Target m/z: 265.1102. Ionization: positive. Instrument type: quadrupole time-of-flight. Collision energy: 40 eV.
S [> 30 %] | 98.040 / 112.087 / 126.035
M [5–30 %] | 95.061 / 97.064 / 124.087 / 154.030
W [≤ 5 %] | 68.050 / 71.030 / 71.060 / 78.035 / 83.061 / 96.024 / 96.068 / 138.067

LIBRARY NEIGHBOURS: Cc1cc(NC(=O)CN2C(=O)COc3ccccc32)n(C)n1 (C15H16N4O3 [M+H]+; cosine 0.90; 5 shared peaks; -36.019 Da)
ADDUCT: [M+H]+
NEUTRAL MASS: 264.1023
FORMULA: C12H13FN4O2
NAME: N-(1,3-dimethyl-1H-pyrazol-5-yl)-2-(5-fluoro-2-oxo-1,2-dihydropyridin-1-yl)acetamide
SMILES: Cc1cc(NC(=O)Cn2cc(F)ccc2=O)n(C)n1
